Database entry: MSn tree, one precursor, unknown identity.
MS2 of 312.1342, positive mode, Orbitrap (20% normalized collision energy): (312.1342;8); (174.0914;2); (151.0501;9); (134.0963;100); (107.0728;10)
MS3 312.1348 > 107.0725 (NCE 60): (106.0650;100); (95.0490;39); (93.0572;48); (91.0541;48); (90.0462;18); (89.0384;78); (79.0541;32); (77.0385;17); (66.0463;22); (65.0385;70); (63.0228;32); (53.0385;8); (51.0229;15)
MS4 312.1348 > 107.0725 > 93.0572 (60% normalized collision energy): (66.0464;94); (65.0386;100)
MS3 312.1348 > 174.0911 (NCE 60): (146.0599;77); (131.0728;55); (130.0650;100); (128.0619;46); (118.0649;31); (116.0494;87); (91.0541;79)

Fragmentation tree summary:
C17H18N3O3+ -(C10H9N2O3)-> C7H9N+ -(CH2)-> C6H7N+
C17H18N3O3+ -(C6H6N2O2)-> C11H12NO+
{"adduct": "[M+H]+", "formula": "C17H17N3O3", "smiles": "Cc1cccc(NC2CCN(c3cccc([N+](=O)[O-])c3)C2=O)c1"}
